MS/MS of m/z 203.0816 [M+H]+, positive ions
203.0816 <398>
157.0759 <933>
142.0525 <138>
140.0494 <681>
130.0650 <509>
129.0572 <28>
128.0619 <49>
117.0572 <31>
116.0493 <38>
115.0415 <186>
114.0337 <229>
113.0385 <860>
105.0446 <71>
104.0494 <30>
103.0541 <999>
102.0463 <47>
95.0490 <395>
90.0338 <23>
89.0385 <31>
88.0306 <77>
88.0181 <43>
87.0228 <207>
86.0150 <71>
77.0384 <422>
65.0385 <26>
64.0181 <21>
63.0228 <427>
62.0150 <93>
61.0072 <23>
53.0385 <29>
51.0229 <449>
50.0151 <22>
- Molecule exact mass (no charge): 202.0742
- Empirical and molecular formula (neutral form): C11H10N2O2
- Any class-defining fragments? 77.0384 = phenyl
- Assigned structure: O=C(O)Cc1cn[nH]c1-c1ccccc1
- Which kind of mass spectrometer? Orbitrap ID-X, MSn scans merged into one pseudo-MS2
- Energy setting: NCE 20/30/40/45/60 merged
